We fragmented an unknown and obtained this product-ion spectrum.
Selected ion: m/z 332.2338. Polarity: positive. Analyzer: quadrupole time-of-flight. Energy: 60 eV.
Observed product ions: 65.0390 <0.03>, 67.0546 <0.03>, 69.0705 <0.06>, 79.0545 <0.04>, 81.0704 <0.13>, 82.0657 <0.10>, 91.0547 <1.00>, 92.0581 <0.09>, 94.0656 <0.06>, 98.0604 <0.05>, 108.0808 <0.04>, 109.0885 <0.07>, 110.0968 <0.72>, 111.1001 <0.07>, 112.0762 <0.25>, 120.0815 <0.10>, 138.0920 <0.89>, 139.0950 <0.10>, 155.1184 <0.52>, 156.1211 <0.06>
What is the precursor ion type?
[M+H]+
What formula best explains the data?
C19H29N3O2
Which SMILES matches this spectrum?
CCCC(NC(=O)C(C)N1CCC(C(N)=O)CC1)c1ccccc1
Common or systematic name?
1-{1-[(1-phenylbutyl)carbamoyl]ethyl}piperidine-4-carboxamide
